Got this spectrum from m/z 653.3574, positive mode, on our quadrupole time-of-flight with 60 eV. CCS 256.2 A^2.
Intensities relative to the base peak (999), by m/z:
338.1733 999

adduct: [2M+Na]+
formula: C19H25NO3
fragments: 338.1733 C19H25NNaO3+
